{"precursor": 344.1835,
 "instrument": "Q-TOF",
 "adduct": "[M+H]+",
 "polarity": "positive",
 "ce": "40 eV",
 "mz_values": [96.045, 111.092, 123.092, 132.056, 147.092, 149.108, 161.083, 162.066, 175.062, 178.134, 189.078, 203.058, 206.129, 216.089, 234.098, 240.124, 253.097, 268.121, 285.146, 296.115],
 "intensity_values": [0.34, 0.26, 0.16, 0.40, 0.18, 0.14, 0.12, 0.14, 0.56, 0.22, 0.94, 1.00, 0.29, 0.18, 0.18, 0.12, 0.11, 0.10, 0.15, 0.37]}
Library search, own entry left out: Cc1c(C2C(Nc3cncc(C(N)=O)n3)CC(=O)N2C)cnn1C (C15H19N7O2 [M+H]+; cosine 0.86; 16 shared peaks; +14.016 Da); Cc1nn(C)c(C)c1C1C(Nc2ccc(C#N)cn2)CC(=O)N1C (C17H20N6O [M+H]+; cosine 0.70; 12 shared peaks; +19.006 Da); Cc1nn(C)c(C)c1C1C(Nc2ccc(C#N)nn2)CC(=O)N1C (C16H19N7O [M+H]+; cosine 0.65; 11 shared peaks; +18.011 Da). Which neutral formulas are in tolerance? C16H21N7O2 (+1.6 ppm), C21H26FNS (-2.3 ppm), C15H25F4NO3 (-2.4 ppm), C13H25ClF3N5 (+3.4 ppm), C13H22F5N5 (-9.7 ppm); 41 CHNOPSFCl formulas within 10 ppm. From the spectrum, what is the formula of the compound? C16H21N7O2. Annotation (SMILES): Cc1nn(C)c(C)c1C1C(Nc2cncc(C(N)=O)n2)CC(=O)N1C.
